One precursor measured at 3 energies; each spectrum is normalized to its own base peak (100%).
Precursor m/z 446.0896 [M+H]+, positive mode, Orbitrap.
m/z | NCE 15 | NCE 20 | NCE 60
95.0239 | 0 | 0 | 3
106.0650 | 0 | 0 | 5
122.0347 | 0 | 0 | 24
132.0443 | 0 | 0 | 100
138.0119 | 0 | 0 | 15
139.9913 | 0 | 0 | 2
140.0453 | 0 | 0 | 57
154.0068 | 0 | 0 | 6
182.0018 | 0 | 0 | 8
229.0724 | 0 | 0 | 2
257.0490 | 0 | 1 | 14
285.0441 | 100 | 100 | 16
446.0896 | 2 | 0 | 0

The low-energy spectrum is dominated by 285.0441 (C13H9N4O2S+), the high-energy spectrum by 132.0443 (C8H6NO+).
- What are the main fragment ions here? 285.0441 C13H9N4O2S+, 257.0490 C12H9N4OS+, 132.0443 C8H6NO+
- Molecular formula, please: C20H14F3N5O2S
- Candidate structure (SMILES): O=C(CSc1nc2[nH]ncc2c(=O)n1-c1ccccc1)Nc1cccc(C(F)(F)F)c1
